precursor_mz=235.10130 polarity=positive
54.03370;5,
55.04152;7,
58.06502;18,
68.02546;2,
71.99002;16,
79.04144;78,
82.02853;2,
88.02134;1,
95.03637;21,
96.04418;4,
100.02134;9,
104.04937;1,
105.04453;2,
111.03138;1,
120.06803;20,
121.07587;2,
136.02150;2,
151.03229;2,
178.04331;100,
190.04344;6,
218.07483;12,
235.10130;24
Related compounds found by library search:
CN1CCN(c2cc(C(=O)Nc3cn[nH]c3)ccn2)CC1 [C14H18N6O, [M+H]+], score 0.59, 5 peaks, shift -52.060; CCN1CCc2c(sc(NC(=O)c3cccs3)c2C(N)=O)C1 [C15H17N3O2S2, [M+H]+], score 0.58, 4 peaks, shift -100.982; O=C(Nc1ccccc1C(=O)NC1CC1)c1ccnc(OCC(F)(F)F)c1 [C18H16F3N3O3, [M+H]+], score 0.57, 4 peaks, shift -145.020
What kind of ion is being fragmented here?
[M+H]+
Neutral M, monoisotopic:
234.0939
Chemical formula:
C11H14N4S
Identify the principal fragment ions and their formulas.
178.04331 C8H8N3S+, 120.06803 C7H8N2+, 79.04144 C5H5N+
List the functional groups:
pyridine
Canonical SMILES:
CC(=NNC(=S)N1CCC1)c1ccccn1
Which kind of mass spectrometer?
Orbitrap ID-X
CE:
merged NCE 15/20/60
